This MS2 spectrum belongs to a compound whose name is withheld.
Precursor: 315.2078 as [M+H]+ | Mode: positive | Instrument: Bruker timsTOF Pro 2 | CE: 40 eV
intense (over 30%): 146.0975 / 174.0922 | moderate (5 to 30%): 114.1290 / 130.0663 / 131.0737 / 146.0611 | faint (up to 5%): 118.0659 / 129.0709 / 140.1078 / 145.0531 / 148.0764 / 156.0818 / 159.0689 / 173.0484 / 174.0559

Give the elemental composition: C19H26N2O2
Inferred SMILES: CCOc1cccc2[nH]cc(CC(=O)N(CC)C3CCCC3)c12
